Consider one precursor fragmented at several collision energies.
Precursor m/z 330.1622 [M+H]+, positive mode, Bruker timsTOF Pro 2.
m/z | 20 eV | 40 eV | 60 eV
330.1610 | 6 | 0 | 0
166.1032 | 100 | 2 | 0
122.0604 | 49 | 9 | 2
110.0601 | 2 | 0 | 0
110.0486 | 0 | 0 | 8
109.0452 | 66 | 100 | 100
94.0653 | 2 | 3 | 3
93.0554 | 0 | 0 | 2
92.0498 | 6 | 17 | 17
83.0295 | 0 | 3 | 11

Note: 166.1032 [C10H13FN+] is the top peak at low CE, replaced by 109.0452 [C7H6F+] once the energy is high.
FRAGMENTS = 166.1032 C10H13FN+, 122.0604 C7H8NO+, 109.0452 C7H6F+, 92.0498 C6H6N+
FORMULA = C18H20FN3O2
SMILES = c1(CNC(=O)N(Cc2ccccc2F)C2CC2)cccnc1OC
NAME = 1-cyclopropyl-1-[(2-fluorophenyl)methyl]-3-[(2-methoxypyridin-3-yl)methyl]urea
